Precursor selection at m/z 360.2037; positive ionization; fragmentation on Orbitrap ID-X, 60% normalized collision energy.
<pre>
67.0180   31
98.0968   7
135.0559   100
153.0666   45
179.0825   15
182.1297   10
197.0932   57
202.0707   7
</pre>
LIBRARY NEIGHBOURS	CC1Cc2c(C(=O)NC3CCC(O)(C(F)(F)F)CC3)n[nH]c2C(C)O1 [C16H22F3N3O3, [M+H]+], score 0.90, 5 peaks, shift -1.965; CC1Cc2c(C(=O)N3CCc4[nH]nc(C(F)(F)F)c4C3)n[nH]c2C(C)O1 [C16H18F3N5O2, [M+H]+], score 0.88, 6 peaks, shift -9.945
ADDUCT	[M+H]+
NEUTRAL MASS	359.1957
CANDIDATE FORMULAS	C18H25N5O3 (+1.9 ppm), C14H30FNO8 (+2.4 ppm), C16H30N3O4P (-2.7 ppm), C14H29F3N3O2P (+4.1 ppm), C13H26ClN9O (+4.3 ppm); 19 CHNOPSFCl formulas within 5 ppm
FORMULA	C18H25N5O3
GROUPS	amide, piperidine, pyrazole
SMILES	Cc1noc(C2(C)CCN(C(=O)c3n[nH]c4c3CC(C)OC4C)CC2)n1
